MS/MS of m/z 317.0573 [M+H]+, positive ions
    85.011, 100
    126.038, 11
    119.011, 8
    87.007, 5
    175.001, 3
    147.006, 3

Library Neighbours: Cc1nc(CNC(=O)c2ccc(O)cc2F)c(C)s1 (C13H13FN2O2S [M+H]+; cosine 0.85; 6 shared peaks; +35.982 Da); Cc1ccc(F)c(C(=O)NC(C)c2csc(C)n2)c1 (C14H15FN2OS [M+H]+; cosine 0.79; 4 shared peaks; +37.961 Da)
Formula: C13H11F3N2O2S
Precursor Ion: C13H12F3N2O2S+
Groups: amide; phenol; benzene ring; thiazole; aryl fluoride
Smiles: Cc1nc(CNC(=O)c2cc(F)c(F)c(O)c2F)c(C)s1
Instrument: Bruker timsTOF Pro 2
Collision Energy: 60 eV
Ccs: 167.2
